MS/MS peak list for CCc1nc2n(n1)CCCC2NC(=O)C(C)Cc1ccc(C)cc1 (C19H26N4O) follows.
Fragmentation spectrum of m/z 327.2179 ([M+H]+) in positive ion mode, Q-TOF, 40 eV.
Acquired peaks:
over 30%: m/z 105.070	150.103
5 to 30%: m/z 133.102	167.130
up to 5%: m/z 83.061
CCS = 173.9
